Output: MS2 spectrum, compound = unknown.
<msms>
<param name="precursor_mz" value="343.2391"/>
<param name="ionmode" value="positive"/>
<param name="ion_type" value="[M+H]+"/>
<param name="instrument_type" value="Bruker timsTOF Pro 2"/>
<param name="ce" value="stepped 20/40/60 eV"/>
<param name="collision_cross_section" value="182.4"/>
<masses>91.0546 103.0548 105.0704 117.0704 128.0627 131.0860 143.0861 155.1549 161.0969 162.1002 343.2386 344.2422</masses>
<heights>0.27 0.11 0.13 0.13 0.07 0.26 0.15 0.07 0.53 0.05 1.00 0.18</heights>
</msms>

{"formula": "C21H30N2O2", "smiles": "O=C(N1CCC(C2CCNC2)CC1)C1(c2ccccc2)CCOCC1"}
